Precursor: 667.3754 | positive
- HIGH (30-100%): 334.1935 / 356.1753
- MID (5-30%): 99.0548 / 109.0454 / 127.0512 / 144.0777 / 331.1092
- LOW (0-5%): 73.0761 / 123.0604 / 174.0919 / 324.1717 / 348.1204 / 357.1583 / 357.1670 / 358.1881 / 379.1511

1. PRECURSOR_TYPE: [2M+H]+
2. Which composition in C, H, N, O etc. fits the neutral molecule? C18H24FN3O2
3. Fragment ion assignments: 174.0919 C11H12NO+, 144.0777 C5H10N3O2+, 99.0548 C4H7N2O+
4. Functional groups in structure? lactam; urea; benzene ring; piperazine; aryl fluoride
5. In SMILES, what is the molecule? C1(CNC(=O)N2CCNC(=O)C2)(c2ccc(F)cc2)CCCCC1
6. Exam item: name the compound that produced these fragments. N-{[1-(4-fluorophenyl)cyclohexyl]methyl}-3-oxopiperazine-1-carboxamide
7. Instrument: Bruker timsTOF Pro 2
8. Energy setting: stepped 20/40/60 eV
9. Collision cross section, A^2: 253.1
